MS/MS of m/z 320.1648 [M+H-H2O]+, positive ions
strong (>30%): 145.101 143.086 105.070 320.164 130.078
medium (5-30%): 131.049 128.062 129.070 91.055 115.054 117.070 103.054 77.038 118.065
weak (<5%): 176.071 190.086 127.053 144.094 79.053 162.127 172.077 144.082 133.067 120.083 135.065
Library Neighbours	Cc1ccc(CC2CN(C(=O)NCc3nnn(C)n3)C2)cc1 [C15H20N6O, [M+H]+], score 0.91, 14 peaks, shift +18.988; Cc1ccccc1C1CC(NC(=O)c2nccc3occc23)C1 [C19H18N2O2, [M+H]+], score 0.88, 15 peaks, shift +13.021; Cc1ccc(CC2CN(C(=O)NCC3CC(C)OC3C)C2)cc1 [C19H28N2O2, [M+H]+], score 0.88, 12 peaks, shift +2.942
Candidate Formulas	C21H23NO3 (+0.9 ppm), C9H23F4N7S (+2.7 ppm), C14H20FN7O2 (+5.4 ppm); 37 CHNOPSFCl formulas within 10 ppm
Formula	C21H23NO3
Precursor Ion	C21H22NO2+
Smiles	Cc1cccc(CC2CN(C(=O)CC(C(=O)O)c3ccccc3)C2)c1
Name	4-{3-[(3-methylphenyl)methyl]azetidin-1-yl}-4-oxo-2-phenylbutanoic acid
Instrument	Bruker timsTOF Pro 2
Collision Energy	stepped 20/40/60 eV
Ccs	173.7
